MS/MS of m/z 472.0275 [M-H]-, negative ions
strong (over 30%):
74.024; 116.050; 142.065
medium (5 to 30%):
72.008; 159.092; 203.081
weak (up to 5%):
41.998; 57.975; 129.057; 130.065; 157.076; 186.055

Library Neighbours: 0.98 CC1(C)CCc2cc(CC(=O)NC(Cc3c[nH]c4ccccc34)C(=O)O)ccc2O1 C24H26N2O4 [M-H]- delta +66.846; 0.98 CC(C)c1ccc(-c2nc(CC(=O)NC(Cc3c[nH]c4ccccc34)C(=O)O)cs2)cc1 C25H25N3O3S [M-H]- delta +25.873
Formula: C22H17Cl2N3O3S
Smiles: O=C(Cc1csc(-c2c(Cl)cccc2Cl)n1)NC(Cc1c[nH]c2ccccc12)C(=O)O
Instrument: Orbitrap ID-X
Collision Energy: NCE 60%
